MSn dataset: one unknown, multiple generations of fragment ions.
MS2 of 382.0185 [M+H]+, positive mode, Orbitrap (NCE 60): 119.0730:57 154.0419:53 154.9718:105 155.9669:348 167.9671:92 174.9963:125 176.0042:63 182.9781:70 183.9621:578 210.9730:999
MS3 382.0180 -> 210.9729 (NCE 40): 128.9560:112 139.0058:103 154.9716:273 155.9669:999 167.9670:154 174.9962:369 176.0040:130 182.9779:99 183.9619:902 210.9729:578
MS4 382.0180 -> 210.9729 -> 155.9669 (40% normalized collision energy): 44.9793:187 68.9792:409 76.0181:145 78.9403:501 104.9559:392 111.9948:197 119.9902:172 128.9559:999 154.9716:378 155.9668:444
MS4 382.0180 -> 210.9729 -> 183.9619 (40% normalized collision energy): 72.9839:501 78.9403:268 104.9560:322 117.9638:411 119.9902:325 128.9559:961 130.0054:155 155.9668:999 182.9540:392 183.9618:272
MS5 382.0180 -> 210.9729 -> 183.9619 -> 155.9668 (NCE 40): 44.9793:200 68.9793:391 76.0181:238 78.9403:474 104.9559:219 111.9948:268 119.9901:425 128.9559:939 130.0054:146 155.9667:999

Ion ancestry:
C16H14Cl2N3O2S+ -(C8H10ClNO)-> C8H4ClN2OS+ -(C2HNO)-> C6H3ClNS+
C16H14Cl2N3O2S+ -(C8H10ClNO)-> C8H4ClN2OS+ -(CHN)-> C7H3ClNOS+ -(CO)-> C6H3ClNS+
Q: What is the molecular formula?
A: C16H13Cl2N3O2S
Q: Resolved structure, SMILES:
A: N(CC(O)c1cccc(Cl)c1)C(=O)c1cn[nH]c1-c1ccc(Cl)s1
